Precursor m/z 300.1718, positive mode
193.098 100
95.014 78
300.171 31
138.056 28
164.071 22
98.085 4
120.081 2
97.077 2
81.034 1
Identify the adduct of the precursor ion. [M+H]+. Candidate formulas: C9H23ClFN7O (+2.9 ppm), C17H21N3O2 (+3.8 ppm), C14H25N3O2S (-7.4 ppm), C12H21F4N3O (+8.2 ppm), C10H18FN9O (+9.0 ppm); 22 CHNOPSFCl formulas within 10 ppm. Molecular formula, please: C17H21N3O2. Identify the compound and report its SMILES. Cc1cccc(CCN2CCN(C(=O)c3ccco3)CC2)n1. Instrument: Bruker timsTOF Pro 2. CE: stepped 20/40/60 eV.
